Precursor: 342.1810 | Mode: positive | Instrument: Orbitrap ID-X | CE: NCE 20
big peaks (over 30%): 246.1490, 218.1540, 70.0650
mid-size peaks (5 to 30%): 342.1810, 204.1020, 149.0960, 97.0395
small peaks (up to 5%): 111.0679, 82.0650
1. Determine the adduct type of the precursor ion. [M+H]+
2. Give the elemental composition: C19H23N3O3
3. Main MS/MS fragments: 246.1490 C15H20NO2+, 218.1540 C14H20NO+, 204.1020 C12H14NO2+, 149.0960 C10H13O+, 97.0395 C4H5N2O+, 70.0650 C4H8N+
4. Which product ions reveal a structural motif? 70.0650 = pyrrolinium (proline/pyrrolidine immonium)
5. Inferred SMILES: CC(C)c1ccc(OCC(=O)N2CCC(Oc3ncccn3)C2)cc1
